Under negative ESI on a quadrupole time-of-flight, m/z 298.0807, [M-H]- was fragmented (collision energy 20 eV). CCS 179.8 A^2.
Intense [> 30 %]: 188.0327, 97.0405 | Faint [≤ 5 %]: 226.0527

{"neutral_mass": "299.0882", "candidate_formulas": "C13H12F3N3O2 (-0.6 ppm), C8H13ClF3N7 (+2.2 ppm), C10H19ClFN3O2S (+3.1 ppm); 40 CHNOPSFCl formulas within 10 ppm", "formula": "C13H12F3N3O2", "groups": "amide; benzene ring; aryl fluoride", "smiles": "Cc1noc(CCNC(=O)c2ccc(C(F)F)c(F)c2)n1"}
